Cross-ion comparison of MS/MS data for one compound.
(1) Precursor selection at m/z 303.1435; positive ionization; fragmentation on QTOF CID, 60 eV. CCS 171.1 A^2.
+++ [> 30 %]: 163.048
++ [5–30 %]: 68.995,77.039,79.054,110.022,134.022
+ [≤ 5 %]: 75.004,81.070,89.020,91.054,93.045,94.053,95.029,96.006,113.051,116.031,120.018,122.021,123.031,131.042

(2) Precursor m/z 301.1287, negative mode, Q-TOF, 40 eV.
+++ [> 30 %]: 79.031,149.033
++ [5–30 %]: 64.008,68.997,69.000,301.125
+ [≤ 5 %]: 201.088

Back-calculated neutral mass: 302.1362 from 303.1435 as [M+H]+, 302.1360 from 301.1287 as [M-H]-.
Formula	C13H17F3N4O
Fragments	from the [M-H]- precursor, 149.033 C5H4F3N2-; 68.997 CF3-
Smiles	Cn1nc(C(F)(F)F)cc1CNC(=O)C1CC(N)C2CC12
